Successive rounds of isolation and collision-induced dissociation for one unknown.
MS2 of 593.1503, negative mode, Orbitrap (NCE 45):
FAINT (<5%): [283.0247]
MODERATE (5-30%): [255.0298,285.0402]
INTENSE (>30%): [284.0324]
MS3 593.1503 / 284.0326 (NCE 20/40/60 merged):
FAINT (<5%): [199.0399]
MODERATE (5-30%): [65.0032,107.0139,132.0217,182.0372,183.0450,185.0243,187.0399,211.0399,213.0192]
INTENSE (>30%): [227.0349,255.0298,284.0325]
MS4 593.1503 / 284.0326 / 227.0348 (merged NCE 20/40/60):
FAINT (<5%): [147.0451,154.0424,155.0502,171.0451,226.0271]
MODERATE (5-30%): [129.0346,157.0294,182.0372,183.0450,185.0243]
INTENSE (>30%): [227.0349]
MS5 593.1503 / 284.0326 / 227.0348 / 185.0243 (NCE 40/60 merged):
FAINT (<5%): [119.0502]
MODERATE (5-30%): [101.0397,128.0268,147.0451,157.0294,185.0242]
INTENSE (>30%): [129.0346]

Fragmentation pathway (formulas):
C27H29O15-, minus C12H21O9 gives C15H8O6-
1. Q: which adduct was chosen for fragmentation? [M-H]-
2. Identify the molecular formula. C27H30O15
3. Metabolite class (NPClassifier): Shikimates and Phenylpropanoids / Flavonoids / Flavonols
4. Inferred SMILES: CC1OC(Oc2c(-c3ccc(O)cc3)oc3cc(O)cc(O)c3c2=O)C(OC2OC(CO)C(O)C(O)C2O)C(O)C1O
5. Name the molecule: Kaempferol-3-O-glucosyl(1-2)rhamnoside
